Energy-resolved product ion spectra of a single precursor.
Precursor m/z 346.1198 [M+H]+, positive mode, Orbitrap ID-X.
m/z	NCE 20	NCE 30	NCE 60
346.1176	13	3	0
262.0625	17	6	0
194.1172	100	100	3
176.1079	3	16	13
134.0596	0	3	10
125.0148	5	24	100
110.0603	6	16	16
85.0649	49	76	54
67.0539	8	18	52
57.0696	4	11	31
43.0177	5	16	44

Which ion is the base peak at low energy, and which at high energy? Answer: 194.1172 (C11H16NO2+) and 125.0148 (C7H6Cl+), respectively.
formula: C19H20ClNO3
name: 2-(4-chlorophenyl)-N-[2-(tetrahydro-2-furanylmethoxy)phenyl]acetamide
smiles: O=C(Cc1ccc(Cl)cc1)Nc1ccccc1OCC1CCCO1
